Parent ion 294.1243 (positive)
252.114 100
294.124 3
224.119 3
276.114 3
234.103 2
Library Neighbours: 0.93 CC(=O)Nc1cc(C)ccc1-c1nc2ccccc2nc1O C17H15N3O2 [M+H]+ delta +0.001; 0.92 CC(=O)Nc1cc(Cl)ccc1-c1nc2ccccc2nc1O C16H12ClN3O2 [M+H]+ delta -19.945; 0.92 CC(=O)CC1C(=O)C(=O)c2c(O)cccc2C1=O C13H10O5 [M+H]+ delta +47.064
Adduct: [M+H]+
Neutral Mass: 293.1164
Candidate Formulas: C17H15N3O2 (+2.0 ppm), C11H20ClN3O4 (+9.5 ppm), C8H18F3N3O5 (-9.7 ppm); 27 CHNOPSFCl formulas within 10 ppm
Formula: C17H15N3O2
Fragments: 252.114 C15H14N3O+
Groups: amide, benzene ring
Smiles: CC(=O)Nc1c(C)cccc1-c1nc2ccccc2nc1O
Instrument: Bruker timsTOF Pro 2
Collision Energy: 20 eV
Ccs: 166.6
